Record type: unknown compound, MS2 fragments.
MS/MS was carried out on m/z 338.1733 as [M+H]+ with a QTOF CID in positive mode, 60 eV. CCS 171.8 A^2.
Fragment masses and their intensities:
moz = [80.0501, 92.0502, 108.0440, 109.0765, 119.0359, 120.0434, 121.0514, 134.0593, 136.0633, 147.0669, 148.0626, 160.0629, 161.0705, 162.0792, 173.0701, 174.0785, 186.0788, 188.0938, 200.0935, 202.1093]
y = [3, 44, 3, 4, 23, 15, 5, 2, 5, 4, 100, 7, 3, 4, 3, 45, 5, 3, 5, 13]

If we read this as [M+H]+, the neutral should be 338.1733 - 1.0073 = 337.1660 Da.
Entry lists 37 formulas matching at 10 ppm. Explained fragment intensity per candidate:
C14H20FN7O2 -0.7 ppm, 100%
C17H19N7O +2.7 ppm, 100%
C16H23N3O5 +6.7 ppm, 100%
C17H19N7O and C16H23N3O5 tie on the fragments. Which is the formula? C17H19N7O (+2.7 ppm, RDBE 12).
Can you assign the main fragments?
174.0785 C8H8N5+, loss of C9H12N2O
148.0626 C6H6N5+, loss of C11H14N2O
120.0434 C7H6NO+, loss of C10H14N6
119.0359 C5H3N4+, loss of C12H17N3O
92.0502 C6H6N+, loss of C11H14N6O
Annotated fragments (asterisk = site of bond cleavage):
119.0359 *c1ncnc2[nH]ncc12
92.0502 *Cc1cccnc1
Result: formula C17H19N7O, SMILES O=C(NCc1cccnc1)C1CCN(c2ncnc3[nH]ncc23)CC1
